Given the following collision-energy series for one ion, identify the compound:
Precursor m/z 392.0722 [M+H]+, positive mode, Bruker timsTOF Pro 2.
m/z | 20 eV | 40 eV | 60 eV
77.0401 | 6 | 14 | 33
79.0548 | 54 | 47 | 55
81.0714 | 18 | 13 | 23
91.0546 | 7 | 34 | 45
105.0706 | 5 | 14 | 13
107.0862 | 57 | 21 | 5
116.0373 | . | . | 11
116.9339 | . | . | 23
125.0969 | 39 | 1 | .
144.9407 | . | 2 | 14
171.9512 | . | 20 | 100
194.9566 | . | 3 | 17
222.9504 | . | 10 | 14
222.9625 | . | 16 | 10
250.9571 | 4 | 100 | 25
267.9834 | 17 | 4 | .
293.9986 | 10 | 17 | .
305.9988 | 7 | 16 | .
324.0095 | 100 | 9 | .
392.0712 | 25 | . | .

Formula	C16H18BrN5O2
Smiles	O=C(NC1CCOC(C2CC2)C1)c1ccc(-n2cc(Br)cn2)nn1
Name	6-(4-bromo-1H-pyrazol-1-yl)-N-(2-cyclopropyloxan-4-yl)pyridazine-3-carboxamide
